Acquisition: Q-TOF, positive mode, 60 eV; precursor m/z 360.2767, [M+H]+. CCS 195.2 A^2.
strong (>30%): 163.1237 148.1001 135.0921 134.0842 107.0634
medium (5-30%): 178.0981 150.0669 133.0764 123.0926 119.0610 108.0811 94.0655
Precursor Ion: C20H34N5O+
Fragments: 163.1237 C10H15N2+, 148.1001 C9H12N2+, 135.0921 C8H11N2+, 134.0842 C8H10N2+, 133.0764 C8H9N2+, 123.0926 C7H11N2+, 119.0610 C7H7N2+, 94.0655 C6H8N+
Formula: C20H33N5O
Rdbe: 7
Smiles: CCN(CC)c1ccc(CNC(=O)NC2CCN(CC3CC3)CC2)cn1
